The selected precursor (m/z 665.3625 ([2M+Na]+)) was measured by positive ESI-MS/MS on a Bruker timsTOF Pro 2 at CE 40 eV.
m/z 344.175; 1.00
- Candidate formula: C17H24FN3O2
- From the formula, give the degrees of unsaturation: 7
